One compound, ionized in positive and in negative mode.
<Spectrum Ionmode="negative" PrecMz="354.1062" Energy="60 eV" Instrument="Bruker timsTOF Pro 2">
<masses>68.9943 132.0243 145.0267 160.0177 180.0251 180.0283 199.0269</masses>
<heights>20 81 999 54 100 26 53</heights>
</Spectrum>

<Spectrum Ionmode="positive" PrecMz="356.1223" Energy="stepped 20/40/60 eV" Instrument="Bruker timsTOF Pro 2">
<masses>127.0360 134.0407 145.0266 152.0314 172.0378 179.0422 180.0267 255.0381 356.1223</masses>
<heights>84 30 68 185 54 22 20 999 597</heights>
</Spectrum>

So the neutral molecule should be 355.1135 from 354.1062 as [M-H]-, 355.1150 from 356.1223 as [M+H]+.
Formula: C16H16F3N3O3
Fragments: from the [M-H]- precursor, 145.0267 C7H4F3-
Smiles: O=C(NCC1CCOC1)c1nn(-c2ccccc2C(F)(F)F)cc1O
